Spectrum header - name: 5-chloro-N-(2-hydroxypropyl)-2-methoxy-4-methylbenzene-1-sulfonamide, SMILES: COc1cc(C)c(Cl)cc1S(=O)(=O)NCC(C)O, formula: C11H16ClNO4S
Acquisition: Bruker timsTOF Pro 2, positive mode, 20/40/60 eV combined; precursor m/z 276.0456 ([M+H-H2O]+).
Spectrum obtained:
intermediate [5-30%]:
77.0388	98.9998	108.0571	112.0080	127.0315	140.0026	155.0256	171.0212
dominant [30-100%]:
89.0386	91.0545	125.0159	218.9887
